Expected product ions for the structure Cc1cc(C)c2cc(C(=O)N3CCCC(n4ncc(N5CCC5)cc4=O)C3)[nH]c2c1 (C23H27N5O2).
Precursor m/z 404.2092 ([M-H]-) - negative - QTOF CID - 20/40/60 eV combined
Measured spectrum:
122.0359:339 144.0818:69 150.0673:266 253.1347:471 296.1397:39 377.1975:82 404.2087:999
Ion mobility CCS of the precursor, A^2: 190.6
